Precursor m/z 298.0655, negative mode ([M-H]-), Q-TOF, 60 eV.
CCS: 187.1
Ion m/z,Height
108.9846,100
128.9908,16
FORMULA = C14H15ClFNO3
GROUPS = carboxylic acid; amide; benzene ring; pyrrolidine; aryl fluoride; aryl chloride
SMILES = c1cc(C(=O)N2CCCC2C(C)C(=O)O)cc(F)c1Cl
NAME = 2-[1-(4-chloro-3-fluorobenzoyl)pyrrolidin-2-yl]propanoic acid
